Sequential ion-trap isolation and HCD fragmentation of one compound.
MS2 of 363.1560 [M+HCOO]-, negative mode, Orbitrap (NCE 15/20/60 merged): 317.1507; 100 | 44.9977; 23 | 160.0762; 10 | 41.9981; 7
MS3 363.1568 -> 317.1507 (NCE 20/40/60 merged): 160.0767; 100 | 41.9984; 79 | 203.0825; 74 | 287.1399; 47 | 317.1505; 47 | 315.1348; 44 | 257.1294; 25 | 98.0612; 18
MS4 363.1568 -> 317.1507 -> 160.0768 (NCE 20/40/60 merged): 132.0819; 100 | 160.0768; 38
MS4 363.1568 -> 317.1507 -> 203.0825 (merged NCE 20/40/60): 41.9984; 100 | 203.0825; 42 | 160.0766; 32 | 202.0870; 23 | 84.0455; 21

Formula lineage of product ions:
C18H23N2O6- -(CH2O2)-> C17H21N2O4- -(C7H11NO3)-> C10H10NO-
C18H23N2O6- -(CH2O2)-> C17H21N2O4- -(C6H10O2)-> C11H11N2O2-
Neutral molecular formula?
C17H22N2O4
Structure, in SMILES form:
O=C(NC1(CO)CCOCC1)c1cccc(N2CCCC2=O)c1
